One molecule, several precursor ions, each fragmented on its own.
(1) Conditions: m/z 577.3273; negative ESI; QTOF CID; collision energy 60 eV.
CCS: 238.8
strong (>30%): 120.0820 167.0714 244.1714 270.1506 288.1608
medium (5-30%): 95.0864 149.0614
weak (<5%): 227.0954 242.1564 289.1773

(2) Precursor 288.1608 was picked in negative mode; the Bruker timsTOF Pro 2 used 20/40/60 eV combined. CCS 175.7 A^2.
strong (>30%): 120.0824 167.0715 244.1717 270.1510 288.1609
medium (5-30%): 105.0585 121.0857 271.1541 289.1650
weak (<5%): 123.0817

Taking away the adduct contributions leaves 289.1673 from 577.3273 as [2M-H]-; 289.1681 from 288.1608 as [M-H]-.
- From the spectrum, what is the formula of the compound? C17H23NO3
- Assign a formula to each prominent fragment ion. from the [2M-H]- precursor, 288.1608 C17H22NO3-, 270.1506 C17H20NO2-, 244.1714 C16H22NO-, 167.0714 C9H11O3-, 120.0820 C8H10N-
- SMILES: CCc1cccc(NC(=O)CC2(C(=O)O)CCCCC2)c1
